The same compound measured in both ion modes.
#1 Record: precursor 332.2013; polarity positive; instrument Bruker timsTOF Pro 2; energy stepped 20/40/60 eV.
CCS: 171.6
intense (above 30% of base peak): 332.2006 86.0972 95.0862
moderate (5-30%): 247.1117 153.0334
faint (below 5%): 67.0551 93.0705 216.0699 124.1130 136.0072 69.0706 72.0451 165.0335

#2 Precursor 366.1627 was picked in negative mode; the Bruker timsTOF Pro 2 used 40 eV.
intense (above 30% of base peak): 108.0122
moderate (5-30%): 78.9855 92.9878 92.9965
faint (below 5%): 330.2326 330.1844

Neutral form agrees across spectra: 331.1940 from 332.2013 as [M+H]+; 331.1933 from 366.1627 as [M+Cl]-.
1. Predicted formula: C15H29N3O3S
2. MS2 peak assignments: from the [M+H]+ precursor, 247.1117 C10H19N2O3S+; 95.0862 C7H11+; 93.0705 C7H9+; 86.0972 C5H12N+; 67.0551 C5H7+
3. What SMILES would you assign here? C1CCCN(C2(CNC(=O)CS(=O)(=O)NC)CCCCC2)C1
